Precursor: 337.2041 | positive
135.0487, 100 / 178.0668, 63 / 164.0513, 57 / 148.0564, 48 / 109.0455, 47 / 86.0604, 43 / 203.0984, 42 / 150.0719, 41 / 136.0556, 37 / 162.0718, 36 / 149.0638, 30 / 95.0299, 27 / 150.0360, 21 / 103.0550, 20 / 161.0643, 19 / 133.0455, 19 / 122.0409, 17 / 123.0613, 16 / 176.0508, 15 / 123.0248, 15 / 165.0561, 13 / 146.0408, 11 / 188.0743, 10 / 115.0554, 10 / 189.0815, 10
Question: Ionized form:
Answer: [M+H]+
Question: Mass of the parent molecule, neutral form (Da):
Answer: 336.1962
Question: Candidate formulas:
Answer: C17H25FN4O2 (+2.0 ppm), C12H26ClFN8 (+4.5 ppm), C17H28N4OS (-4.6 ppm), C20H24N4O (+5.4 ppm), C14H29FN4O2S (-8.0 ppm); 27 CHNOPSFCl formulas within 10 ppm
Question: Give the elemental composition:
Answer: C17H25FN4O2
Question: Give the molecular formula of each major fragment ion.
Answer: 203.0984 C12H12FN2+; 178.0668 C10H9FNO+; 164.0513 C9H7FNO+; 150.0719 C9H9FN+; 148.0564 C9H7FN+; 135.0487 C8H6FN+; 109.0455 C7H6F+; 86.0604 C4H8NO+
Question: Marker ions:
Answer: 109.0455 = fluorobenzyl
Question: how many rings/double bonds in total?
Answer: 7
Question: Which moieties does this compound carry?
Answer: amide, tertiary amine, aniline nitrogen, benzene ring, piperazine, aryl fluoride
Question: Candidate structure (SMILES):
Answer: CC(C)N(CC(N)=O)C(=O)c1cc(F)ccc1N1CCN(C)CC1
Question: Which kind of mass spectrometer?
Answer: Bruker timsTOF Pro 2
Question: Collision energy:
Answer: 60 eV
Question: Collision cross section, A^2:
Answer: 172.2
